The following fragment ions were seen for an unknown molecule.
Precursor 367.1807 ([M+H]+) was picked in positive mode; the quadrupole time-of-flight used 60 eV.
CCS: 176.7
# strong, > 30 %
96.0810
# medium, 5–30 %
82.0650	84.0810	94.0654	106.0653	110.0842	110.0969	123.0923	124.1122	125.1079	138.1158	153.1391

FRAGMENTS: 138.1158 C8H14N2+; 125.1079 C7H13N2+; 110.0969 C7H12N+; 96.0810 C6H10N+; 84.0810 C5H10N+
FORMULA: C17H26N4O3S
GROUPS: amide; tertiary amine; sulfonamide; benzene ring; piperazine; pyrrolidine
SMILES: CC1CN2CCCC2CN1CC(=O)NCc1ccc(S(N)(=O)=O)cc1
